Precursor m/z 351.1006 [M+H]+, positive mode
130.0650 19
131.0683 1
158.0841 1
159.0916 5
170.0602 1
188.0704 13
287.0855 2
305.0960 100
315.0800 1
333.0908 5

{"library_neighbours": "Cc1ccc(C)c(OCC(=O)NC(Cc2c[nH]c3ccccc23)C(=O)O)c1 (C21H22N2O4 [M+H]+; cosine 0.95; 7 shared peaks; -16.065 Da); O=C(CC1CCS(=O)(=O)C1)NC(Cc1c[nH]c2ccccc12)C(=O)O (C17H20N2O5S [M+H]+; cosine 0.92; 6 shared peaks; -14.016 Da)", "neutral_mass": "350.0936", "formula": "C16H18N2O5S", "precursor_ion": "C16H19N2O5S+", "groups": "carboxylic acid; amide; sulfone; benzene ring; indole", "smiles": "O=C(NC(Cc1c[nH]c2ccccc12)C(=O)O)C1CCS(=O)(=O)C1", "instrument": "Orbitrap ID-X", "collision_energy": "20% (normalized)"}
